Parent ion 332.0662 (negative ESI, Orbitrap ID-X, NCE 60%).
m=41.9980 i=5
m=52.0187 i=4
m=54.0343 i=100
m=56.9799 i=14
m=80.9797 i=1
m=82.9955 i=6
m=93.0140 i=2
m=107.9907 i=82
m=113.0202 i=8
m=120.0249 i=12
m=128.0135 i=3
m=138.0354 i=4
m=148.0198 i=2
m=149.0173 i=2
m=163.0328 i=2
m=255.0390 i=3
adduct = [M-H]-
formula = C16H13F2N3OS
fragments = 120.0249 C7H3FN-; 113.0202 C6H3F2-; 82.9955 C4H3S-; 41.9980 CNO-
diagnostic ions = 41.9980 = cyanate
smiles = c1c(-c2cccs2)nn(C)c1C(=O)NCc1ccc(F)cc1F
